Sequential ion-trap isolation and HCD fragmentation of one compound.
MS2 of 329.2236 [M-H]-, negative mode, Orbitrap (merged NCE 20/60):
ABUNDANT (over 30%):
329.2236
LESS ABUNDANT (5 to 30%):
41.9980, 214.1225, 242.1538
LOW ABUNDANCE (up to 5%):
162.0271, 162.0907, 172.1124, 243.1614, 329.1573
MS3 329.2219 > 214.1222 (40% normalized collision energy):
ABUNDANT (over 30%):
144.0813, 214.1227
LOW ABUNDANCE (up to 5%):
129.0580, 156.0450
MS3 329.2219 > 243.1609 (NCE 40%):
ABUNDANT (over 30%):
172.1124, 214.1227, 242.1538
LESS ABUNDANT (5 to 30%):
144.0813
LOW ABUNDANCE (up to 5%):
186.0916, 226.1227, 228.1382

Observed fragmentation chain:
C20H29N2O2- -(C6H13NO)-> C14H16NO-
FORMULA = C20H30N2O2
SMILES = CC(C)NC(=O)C1(c2ccc(NC(=O)C(C)C)cc2)CCCCC1
